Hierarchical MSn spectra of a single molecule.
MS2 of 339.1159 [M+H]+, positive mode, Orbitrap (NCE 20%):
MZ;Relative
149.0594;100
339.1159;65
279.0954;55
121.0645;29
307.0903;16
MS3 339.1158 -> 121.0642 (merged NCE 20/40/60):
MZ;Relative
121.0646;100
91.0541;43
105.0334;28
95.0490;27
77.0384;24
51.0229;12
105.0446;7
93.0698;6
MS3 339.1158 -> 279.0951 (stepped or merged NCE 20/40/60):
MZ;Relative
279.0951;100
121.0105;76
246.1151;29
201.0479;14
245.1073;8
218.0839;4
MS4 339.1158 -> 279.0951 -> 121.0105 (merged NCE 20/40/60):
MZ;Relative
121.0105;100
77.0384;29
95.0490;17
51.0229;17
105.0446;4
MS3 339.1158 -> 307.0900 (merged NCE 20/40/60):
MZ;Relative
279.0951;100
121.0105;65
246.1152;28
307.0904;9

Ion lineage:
C19H19N2O2S+ -(C11H10N2OS)-> C8H9O+
C19H19N2O2S+ -(C2H4O2)-> C17H15N2S+ -(C10H10N2)-> C7H5S+
C19H19N2O2S+ -(CH4O)-> C18H15N2OS+
FORMULA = C19H18N2O2S
SMILES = C(=O)(OC)C(Sc1nc2c(cc1C#N)CCCC2)c1ccccc1
